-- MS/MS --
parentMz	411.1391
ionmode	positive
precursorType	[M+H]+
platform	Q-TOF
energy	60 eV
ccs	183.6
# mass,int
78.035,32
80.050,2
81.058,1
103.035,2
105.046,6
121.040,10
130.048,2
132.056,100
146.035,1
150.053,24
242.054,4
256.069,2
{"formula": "C17H17F3N6O3", "rdbe": "11", "smiles": "COCc1noc(CN2CCC(c3nc(-c4cccnc4)no3)(C(F)(F)F)C2)n1"}
